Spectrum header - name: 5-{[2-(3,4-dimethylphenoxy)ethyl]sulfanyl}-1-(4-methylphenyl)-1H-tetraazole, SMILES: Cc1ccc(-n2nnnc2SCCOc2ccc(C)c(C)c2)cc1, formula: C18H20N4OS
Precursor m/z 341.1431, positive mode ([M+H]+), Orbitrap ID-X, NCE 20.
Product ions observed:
Peak;ProductMz;rel. int.;annotation
1;118.065;54;
2;121.101;92;C9H13+
3;131.060;214;
4;133.076;90;
5;149.096;221;C10H13O+
6;153.037;999;
7;163.032;533;
8;164.040;134;
9;165.048;198;
10;181.068;601;C10H13OS+
11;191.064;480;
12;341.143;359;C18H21N4OS+
